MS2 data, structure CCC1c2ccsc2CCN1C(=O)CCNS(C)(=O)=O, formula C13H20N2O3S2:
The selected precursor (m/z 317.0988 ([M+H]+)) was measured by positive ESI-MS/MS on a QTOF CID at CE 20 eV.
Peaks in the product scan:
108.0117,4 150.0231,14 151.0580,100 167.0493,23 168.0848,37 317.0991,84
Collision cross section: 170.4
